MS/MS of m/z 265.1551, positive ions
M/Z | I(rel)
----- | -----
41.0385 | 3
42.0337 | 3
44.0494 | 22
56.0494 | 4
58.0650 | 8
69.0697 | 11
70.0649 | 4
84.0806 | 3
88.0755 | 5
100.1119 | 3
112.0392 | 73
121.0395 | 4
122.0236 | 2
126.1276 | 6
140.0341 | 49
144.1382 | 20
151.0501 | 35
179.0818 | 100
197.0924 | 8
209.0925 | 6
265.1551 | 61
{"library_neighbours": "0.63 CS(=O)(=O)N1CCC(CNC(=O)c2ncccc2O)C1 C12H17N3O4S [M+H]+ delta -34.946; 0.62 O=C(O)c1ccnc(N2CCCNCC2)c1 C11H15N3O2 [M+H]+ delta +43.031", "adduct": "[M+H]+", "formula": "C14H20N2O3", "precursor_ion": "C14H21N2O3+", "smiles": "N1(C(=O)c2ncccc2O)CCCOC(C(C)C)C1", "instrument": "Orbitrap ID-X, MSn scans merged into one pseudo-MS2", "collision_energy": "stepped or merged NCE 20/30/40/45/60"}
